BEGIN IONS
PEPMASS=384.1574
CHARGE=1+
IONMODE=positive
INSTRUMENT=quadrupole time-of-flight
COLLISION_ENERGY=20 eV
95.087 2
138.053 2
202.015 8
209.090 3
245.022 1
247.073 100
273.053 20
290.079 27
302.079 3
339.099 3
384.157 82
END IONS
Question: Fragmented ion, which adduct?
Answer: [M+H]+
Question: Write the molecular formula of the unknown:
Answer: C15H24F3N3O3S
Question: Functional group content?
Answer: sulfonamide, urea, pyrrolidine, trifluoromethyl
Question: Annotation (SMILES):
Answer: CN(C)S(=O)(=O)C1CN(C(=O)NCC2=CCCCC2)CC1C(F)(F)F
